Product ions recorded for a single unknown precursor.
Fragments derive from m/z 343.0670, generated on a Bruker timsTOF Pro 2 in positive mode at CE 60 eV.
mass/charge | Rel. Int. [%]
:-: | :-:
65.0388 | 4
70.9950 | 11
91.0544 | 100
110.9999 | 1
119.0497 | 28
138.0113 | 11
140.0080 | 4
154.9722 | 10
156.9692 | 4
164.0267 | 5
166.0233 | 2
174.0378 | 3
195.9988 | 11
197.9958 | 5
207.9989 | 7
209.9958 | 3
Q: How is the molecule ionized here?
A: [M+H]+
Q: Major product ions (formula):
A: 207.9989 C10H7ClNS+; 195.9988 C9H7ClNS+; 119.0497 C8H7O+; 91.0544 C7H7+
Q: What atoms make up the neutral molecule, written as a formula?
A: C18H15ClN2OS
Q: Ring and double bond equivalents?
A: 12
Q: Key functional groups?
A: amide; benzene ring; thiazole; aryl chloride
Q: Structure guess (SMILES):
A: Cc1ccccc1C(=O)NCc1cnc(-c2ccc(Cl)cc2)s1
